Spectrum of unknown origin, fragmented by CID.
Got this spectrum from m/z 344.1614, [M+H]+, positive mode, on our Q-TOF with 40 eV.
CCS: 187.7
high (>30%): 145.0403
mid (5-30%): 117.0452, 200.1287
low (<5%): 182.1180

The [M+H]+ assignment implies a neutral mass of 344.1614 - 1.0073 = 343.1541 Da.
Formula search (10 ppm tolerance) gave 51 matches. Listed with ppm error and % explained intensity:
C11H21N9O2S +0.7 ppm, 100%
C16H26NO5P -2.1 ppm, 100%
C17H26ClNO4 -2.7 ppm, 100%
C18H21N3O4 +2.7 ppm, 100%
C12H22N7O3P +5.7 ppm, 100%
Parsimony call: C18H21N3O4 (+2.7 ppm, RDBE 10) beats C11H21N9O2S, which covers the fragments equally but needs more heteroatom kinds.
My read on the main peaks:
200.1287 C10H18NO3+, loss of C8H4N2O
182.1180 C10H16NO2+, loss of C8H6N2O2
145.0403 C8H5N2O+, loss of C10H17NO3
117.0452 C7H5N2+, loss of C11H17NO4
Which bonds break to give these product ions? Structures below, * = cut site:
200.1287 *N1CCC(C2OCCC2C(=O)O)CC1
145.0403 *C(=O)c1cc2cccnc2[nH]1
117.0452 *c1cc2cccnc2[nH]1
With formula C18H21N3O4, the structure that explains the spectrum is O=C(O)C1CCOC1C1CCN(C(=O)c2cc3cccnc3[nH]2)CC1.
